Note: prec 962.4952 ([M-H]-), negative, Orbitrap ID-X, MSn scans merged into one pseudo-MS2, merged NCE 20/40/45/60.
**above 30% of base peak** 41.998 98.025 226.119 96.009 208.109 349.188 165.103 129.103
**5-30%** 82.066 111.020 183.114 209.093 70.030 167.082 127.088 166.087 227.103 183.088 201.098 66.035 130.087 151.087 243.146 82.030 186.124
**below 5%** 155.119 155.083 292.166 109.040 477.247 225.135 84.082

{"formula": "C43H69N11O14", "fragments": "349.188 C17H25N4O4-, 226.119 C10H16N3O3-, 208.109 C10H14N3O2-, 82.066 C5H8N-, 41.998 CNO-", "smiles": "CC(C)CC(NC(=O)C(CC(N)=O)NC(=O)C(CC(C)C)NC(=O)C(CC(N)=O)NC(=O)C(C)NC(=O)CNC(=O)C(CO)NC(=O)C(CC(C)C)NC(=O)C(N)Cc1ccc(O)cc1)C(=O)O", "name": "Carcinoembryonic Antigen CEA"}
